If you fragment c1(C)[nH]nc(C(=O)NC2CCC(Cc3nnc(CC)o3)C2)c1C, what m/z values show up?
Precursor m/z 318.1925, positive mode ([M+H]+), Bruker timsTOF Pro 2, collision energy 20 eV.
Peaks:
mz,intensity
123.0561,19
140.0827,4
179.1188,100
193.1086,4
196.1453,37
300.1815,5
318.1925,94
Ion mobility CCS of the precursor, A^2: 177.0
